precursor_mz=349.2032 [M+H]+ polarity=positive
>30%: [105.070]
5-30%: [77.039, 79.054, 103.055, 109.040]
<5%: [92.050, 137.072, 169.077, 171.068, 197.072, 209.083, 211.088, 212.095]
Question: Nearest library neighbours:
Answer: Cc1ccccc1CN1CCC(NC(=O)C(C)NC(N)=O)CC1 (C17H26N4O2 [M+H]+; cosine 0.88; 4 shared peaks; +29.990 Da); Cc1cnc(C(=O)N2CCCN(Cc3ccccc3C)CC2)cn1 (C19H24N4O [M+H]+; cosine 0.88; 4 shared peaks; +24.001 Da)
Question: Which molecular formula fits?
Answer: C21H24N4O
Question: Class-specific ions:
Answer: 77.039 = phenyl
Question: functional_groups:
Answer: amide, benzene ring, pyridine, pyrazole
Question: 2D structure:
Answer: CCn1nc(C)cc1C(=O)N(Cc1ccccn1)Cc1ccccc1C
Question: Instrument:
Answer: Bruker timsTOF Pro 2
Question: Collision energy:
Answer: 60 eV
Question: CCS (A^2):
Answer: 181.6
